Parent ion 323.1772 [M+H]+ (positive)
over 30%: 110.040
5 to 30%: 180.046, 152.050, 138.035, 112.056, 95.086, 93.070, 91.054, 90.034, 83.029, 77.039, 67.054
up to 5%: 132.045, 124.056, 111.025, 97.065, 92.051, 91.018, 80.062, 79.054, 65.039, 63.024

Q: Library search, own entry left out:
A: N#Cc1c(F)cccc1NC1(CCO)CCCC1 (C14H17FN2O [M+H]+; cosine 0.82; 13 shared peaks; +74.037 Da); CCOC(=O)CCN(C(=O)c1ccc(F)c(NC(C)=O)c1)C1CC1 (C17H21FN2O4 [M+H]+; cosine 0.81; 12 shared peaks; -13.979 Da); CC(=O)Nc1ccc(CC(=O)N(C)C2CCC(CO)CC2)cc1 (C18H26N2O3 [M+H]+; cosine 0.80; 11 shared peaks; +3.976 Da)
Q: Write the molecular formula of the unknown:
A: C17H23FN2O3
Q: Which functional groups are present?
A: amide; methoxy; benzene ring; aryl fluoride
Q: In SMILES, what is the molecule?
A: COC1(C)CC(NC(=O)c2ccc(F)c(NC(C)=O)c2)C1(C)C
Q: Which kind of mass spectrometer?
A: Bruker timsTOF Pro 2
Q: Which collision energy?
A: 60 eV
Q: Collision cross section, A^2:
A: 181.0
